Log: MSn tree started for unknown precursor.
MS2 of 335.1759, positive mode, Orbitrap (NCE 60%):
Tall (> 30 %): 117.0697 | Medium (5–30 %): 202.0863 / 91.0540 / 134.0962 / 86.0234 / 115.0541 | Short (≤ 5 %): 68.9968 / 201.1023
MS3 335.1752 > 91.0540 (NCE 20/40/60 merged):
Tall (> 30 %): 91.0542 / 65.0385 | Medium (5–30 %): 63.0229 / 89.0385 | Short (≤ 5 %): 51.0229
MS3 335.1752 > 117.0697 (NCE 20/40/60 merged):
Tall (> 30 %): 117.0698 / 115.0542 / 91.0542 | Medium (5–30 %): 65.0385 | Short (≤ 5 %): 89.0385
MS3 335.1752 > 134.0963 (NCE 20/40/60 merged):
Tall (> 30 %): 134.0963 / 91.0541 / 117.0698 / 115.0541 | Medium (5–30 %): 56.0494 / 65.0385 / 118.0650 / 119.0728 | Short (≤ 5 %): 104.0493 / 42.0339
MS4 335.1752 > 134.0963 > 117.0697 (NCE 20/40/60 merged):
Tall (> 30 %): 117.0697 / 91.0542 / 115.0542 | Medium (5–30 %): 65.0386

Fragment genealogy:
C21H23N2O2+ -(C14H16N2O2)-> C7H7+
C21H23N2O2+ -(C12H14N2O2)-> C9H9+
C21H23N2O2+ -(C12H11NO2)-> C9H12N+ -(H3N)-> C9H9+
- Precursor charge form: [M+H]+
- From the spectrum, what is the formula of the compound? C21H22N2O2
- 2D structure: c1ccc(CC2COC(CC3=NC(Cc4ccccc4)CO3)=N2)cc1
